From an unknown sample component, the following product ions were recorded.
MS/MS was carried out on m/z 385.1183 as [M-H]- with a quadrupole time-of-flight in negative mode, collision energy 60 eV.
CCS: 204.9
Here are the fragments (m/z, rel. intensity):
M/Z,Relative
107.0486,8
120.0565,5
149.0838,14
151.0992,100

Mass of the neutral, [M-H]- basis: 385.1183 + 1.0073 = 386.1256 Da
Formula: C18H19ClN6O2, -0.6 ppm, RDBE 12 (one of 144 candidates at 10 ppm).
Diagnostic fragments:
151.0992 C7H11N4-, loss of C11H7ClN2O2
149.0838 C7H9N4-, loss of C11H9ClN2O2
120.0565 C6H6N3-, loss of C12H12ClN3O2
107.0486 C7H7O-, loss of C11H11ClN6O
Fragment-to-structure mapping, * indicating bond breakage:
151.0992 *N1CCC(c2nnc[nH]2)CC1
149.0838 *N1CCC(c2nnc[nH]2)CC1
We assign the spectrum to 3-[3-(4-chlorophenyl)-1,2,4-oxadiazol-5-yl]-1-[4-(4H-1,2,4-triazol-3-yl)piperidin-1-yl]propan-1-one, formula C18H19ClN6O2, SMILES O=C(CCc1nc(-c2ccc(Cl)cc2)no1)N1CCC(c2nnc[nH]2)CC1.
